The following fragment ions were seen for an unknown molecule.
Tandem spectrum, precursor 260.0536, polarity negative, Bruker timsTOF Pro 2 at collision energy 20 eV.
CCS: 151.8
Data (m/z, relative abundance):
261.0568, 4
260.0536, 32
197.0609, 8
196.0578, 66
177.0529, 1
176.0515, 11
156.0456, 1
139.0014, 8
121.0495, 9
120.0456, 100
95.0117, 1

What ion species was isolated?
[M-H]-
What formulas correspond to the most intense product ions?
196.0578 C10H8F2NO-; 176.0515 C10H7FNO-; 120.0456 C7H6NO-
Give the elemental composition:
C11H10F3NO3
Total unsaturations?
6
Give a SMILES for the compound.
O=C(O)CC(NC(=O)c1ccccc1)C(F)(F)F
